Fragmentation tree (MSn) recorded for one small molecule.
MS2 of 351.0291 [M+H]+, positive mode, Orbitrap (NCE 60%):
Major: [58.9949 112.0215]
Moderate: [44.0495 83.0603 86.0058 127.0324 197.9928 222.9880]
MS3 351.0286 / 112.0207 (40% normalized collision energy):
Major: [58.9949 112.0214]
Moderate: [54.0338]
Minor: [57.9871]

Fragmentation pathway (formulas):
C12H11ClF3N4OS+, minus C7H5ClF3N3O gives C5H6NS+
What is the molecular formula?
C12H10ClF3N4OS
Candidate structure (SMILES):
C(F)(F)(F)c1cc(NC(=O)c2cnc(C(C)N)s2)ncc1Cl
